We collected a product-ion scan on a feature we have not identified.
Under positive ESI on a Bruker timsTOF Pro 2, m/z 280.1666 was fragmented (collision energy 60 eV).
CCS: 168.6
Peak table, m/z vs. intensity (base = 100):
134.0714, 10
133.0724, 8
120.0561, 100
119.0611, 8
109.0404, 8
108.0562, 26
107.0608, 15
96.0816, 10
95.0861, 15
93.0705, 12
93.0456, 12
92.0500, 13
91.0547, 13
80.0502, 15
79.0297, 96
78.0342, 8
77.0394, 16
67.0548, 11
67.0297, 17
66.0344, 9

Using [M+H]+, the arithmetic 280.1666 - 1.0073 gives 279.1593 Da for M.
Formula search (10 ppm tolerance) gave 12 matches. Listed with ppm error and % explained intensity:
C14H21N3O3 +3.7 ppm, 98%
C12H18FN7 -5.2 ppm, 96%
C8H22N7O2P +7.4 ppm, 23%
C9H19F2N7O -9.3 ppm, 23%
Discriminating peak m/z 109.0404: C14H21N3O3 explains as C5H5N2O+; C12H18FN7 has no candidate.
Looks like C14H21N3O3 is the answer: fragments fit, +3.7 ppm, RDBE 6.
Going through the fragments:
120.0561 C6H6N3+, loss of C8H16O3
108.0562 C5H6N3+, loss of C9H16O3
107.0608 C6H7N2+, loss of C8H15NO3
95.0861 C7H11+, loss of C7H11N3O3
80.0502 C5H6N+, loss of C9H16N2O3
Which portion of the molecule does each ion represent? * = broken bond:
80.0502 *C1CCN(*)CC1
Result: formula C14H21N3O3, SMILES N1(c2nc(C)cc(C(=O)OC)n2)CCC(C(C)O)CC1
